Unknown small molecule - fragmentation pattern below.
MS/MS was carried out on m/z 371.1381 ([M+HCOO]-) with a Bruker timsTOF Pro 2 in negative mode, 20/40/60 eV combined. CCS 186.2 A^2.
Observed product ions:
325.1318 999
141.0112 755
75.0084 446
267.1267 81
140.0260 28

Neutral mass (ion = [M+HCOO]-): 371.1381 - 44.9982 = 326.1399 Da.
43 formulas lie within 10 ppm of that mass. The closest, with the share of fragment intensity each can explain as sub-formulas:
C16H23ClN2O3 +0.5 ppm, 100%
C15H15FN8 -1.5 ppm, 100%
C17H18N4O3 +6.2 ppm, 100%
C22H18N2O -6.2 ppm, 100%
Both C16H23ClN2O3 and C15H15FN8 account for the product ions equally. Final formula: C16H23ClN2O3 (+0.5 ppm, RDBE 6).
Peak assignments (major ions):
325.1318 C16H22ClN2O3-, loss of formic acid from the adduct (CH2O2)
267.1267 C14H20ClN2O-, loss of C3H4O4
141.0112 C7H6ClO-, loss of C10H18N2O4
Fragment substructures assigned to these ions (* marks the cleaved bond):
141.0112 *Oc1ccc(Cl)c(C)c1
Taken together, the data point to 2-(4-chloro-3-methylphenoxy)-N-[(4-hydroxy-1-methylpiperidin-4-yl)methyl]acetamide (C16H23ClN2O3; Cc1cc(OCC(=O)NCC2(O)CCN(C)CC2)ccc1Cl).
